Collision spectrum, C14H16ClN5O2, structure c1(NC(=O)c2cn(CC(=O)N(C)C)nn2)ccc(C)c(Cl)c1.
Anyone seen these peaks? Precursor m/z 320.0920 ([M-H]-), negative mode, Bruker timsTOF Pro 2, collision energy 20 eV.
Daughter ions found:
High (>30%):
151.052; 164.027
Mid (5-30%):
140.025; 140.028 [C7H7ClN-]; 151.048 [C5H5N5O-]; 205.020; 206.023
Low (<5%):
136.025; 180.018; 180.022; 292.083
